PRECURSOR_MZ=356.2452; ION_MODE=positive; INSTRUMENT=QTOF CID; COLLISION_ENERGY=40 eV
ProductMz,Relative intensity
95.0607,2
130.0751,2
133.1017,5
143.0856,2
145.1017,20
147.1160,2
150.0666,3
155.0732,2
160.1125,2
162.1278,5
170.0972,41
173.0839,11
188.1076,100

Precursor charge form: [M+H]+
What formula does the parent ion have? C20H30N5O+
What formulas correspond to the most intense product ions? 188.1076 C12H14NO+, 170.0972 C12H12N+, 145.1017 C11H13+
Molecular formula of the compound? C20H29N5O
Output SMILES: Cc1cc(C)c2c(c1)CCN(C(=O)NCC(c1cnn(C)c1)N(C)C)C2
